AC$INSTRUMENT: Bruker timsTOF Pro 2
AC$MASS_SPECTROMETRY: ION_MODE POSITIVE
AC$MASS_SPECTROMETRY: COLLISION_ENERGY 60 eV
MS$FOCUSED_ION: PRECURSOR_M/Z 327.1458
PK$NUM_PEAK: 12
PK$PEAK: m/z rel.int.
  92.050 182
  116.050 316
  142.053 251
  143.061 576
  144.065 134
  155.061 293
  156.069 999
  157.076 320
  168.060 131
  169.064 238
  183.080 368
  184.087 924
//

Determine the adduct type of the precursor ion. [M+H]+
Calc. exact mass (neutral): 326.1379
Loss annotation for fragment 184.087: C6H9NO3
Elemental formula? C17H18N4O3
Which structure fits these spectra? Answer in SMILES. OC(=O)C1CCN(C(=O)c2cccc(Nc3ccc(C)nn3)c2)C1
Common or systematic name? 1-{3-[(6-methylpyridazin-3-yl)amino]benzoyl}pyrrolidine-3-carboxylic acid
